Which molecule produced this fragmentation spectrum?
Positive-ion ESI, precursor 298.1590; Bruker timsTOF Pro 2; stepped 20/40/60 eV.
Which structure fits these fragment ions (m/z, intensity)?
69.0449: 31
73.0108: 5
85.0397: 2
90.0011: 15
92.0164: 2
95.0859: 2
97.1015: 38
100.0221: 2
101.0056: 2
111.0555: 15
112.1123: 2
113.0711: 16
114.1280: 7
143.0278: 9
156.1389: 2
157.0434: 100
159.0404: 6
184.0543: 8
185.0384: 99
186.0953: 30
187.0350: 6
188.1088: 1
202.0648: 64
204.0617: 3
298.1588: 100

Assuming [M+H]+, what neutral mass results? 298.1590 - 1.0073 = 297.1517 Da.
Filtering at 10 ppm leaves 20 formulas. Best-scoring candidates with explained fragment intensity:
C12H17F2N7 +1.3 ppm, 52%
C14H23N3O2S +2.1 ppm, 97%
C13H25ClFNO3 +3.4 ppm, 69%
Unlike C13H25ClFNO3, C14H23N3O2S can explain m/z 69.0449, namely as C3H5N2+.
Result: C14H23N3O2S explains the most MS/MS signal at +2.1 ppm, RDBE 5.
Breaking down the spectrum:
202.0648 C7H12N3O2S+, loss of C7H12
186.0953 C9H16NOS+, loss of C5H8N2O
185.0384 C7H9N2O2S+, loss of C7H15N
157.0434 C6H9N2OS+, loss of C8H15NO
113.0711 C5H9N2O+, loss of C9H15NOS
111.0555 C5H7N2O+, loss of C9H17NOS
97.1015 C7H13+, loss of C7H11N3O2S
90.0011 C2H4NOS+, loss of C12H20N2O
69.0449 C3H5N2+, loss of C11H19NO2S
Here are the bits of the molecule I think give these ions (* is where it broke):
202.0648 *NC(=O)CSC(C)c1nc(C)no1
186.0953 *SCC(=O)NC1CCCCC1C
185.0384 *C(=O)CSC(C)c1nc(C)no1
157.0434 *CSC(C)c1nc(C)no1
Taken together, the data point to 2-{[1-(3-methyl-1,2,4-oxadiazol-5-yl)ethyl]sulfanyl}-N-(2-methylcyclohexyl)acetamide (C14H23N3O2S; Cc1noc(C(C)SCC(=O)NC2CCCCC2C)n1).
